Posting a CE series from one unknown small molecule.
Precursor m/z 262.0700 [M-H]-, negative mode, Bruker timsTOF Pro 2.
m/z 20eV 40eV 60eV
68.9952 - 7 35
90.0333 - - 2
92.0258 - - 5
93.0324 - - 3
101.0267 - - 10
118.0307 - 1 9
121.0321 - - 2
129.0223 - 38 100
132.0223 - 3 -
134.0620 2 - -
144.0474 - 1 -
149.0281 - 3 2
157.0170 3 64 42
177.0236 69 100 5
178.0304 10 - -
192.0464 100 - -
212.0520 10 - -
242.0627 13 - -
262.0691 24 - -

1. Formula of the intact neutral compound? C11H12F3NO3
2. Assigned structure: c1cc(C(NC(=O)CO)C(F)(F)F)ccc1OC
3. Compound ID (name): 2-hydroxy-N-[2,2,2-trifluoro-1-(4-methoxyphenyl)ethyl]acetamide
